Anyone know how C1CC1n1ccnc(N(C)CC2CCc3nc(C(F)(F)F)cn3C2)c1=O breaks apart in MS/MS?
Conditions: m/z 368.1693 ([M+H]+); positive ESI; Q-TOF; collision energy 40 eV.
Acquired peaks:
122.0720 37
136.0507 58 C6H6N3O+
136.0873 38 C7H10N3+
137.0645 361
150.0663 36 C7H8N3O+
164.0820 51 C8H10N3O+
165.0900 81
166.0974 93 C8H12N3O+
178.0977 999 C9H12N3O+
183.0727 186 C9H9F2N2+
201.0635 31 C9H8F3N2+
203.0791 414 C9H10F3N2+
218.1285 53 C12H16N3O+
297.0956 38 C13H12F3N4O+
309.1316 41
325.1255 30 C15H16F3N4O+
337.1264 271 C16H16F3N4O+
340.1726 35 C16H21F3N5+
348.1625 183 C17H20F2N5O+
368.1684 413 C17H21F3N5O+
